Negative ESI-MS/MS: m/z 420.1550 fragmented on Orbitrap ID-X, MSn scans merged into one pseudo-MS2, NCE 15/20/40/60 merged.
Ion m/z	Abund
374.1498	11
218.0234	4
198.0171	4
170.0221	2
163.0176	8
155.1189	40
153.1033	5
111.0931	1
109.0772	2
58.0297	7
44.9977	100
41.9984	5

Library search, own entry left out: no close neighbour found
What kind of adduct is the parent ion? [M+HCOO]-
State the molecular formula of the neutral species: C17H21F4N3O2
Write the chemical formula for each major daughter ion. 374.1498 C17H20F4N3O2-, 163.0176 C7H3F4-, 155.1189 C8H15N2O-
What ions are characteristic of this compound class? 41.9984 = cyanate
Output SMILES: CC(=O)NCC1CCN(C(=O)NCc2ccc(F)cc2C(F)(F)F)CC1
